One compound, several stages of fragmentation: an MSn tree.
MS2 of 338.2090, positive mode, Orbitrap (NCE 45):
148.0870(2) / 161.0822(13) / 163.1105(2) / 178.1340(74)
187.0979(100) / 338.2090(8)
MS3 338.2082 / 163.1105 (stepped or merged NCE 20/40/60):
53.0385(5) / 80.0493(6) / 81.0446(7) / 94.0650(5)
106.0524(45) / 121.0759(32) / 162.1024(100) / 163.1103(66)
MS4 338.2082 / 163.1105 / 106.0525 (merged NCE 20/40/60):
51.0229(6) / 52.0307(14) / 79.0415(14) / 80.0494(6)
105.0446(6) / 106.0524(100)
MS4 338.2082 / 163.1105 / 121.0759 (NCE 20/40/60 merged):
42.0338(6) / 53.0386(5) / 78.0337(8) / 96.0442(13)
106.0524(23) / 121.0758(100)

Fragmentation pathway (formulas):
C18H24N7+, minus C9H11N4 gives C9H13N3+, minus C3H7N gives C6H6N2+
C18H24N7+, minus C9H11N4 gives C9H13N3+, minus C2H4N gives C7H9N2+
ADDUCT: [M+H]+
FORMULA: C18H23N7
SMILES: CCc1c(C)nc(C)nc1N1CCN(c2ccn3nccc3n2)CC1
